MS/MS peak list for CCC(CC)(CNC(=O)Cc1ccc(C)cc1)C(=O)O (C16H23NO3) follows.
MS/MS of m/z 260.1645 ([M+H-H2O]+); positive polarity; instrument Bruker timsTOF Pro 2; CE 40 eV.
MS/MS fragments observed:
low (0-5%): 83.0868, 117.0697, 103.0546, 119.0753, 77.0397. mid (5-30%): 100.1128, 134.0969, 79.0554. high (30-100%): 105.0706.
Collision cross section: 164.9
